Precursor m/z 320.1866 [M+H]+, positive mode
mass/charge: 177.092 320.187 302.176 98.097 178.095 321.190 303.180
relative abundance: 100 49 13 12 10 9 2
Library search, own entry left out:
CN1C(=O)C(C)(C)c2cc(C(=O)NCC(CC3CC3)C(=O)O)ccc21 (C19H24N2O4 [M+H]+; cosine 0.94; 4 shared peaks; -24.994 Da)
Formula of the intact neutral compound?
C18H25NO4
Ion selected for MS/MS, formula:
C18H26NO4+
Compute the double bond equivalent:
7
Tentative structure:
CC(C)(C(=O)NC1CCCCC1O)c1ccc2c(c1)OCCO2
MS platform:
Bruker timsTOF Pro 2
Energy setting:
20 eV
